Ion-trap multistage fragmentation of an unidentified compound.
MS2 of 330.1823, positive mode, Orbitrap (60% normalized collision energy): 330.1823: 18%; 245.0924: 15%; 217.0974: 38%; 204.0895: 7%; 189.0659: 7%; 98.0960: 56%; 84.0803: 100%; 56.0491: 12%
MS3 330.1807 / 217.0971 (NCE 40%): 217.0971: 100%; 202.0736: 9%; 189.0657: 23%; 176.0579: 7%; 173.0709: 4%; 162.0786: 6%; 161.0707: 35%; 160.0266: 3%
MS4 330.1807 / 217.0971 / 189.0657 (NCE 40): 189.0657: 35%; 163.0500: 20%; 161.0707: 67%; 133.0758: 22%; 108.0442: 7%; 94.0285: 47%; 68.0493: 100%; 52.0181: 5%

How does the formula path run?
C18H24N3O3+, minus C6H11NO gives C12H13N2O2+, minus C2H4 gives C10H9N2O2+
Adduct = [M+H]+
Formula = C18H23N3O3
Smiles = CCc1nc2cc3c(cc2n1CC(=O)N1CCCCC1)OCCO3
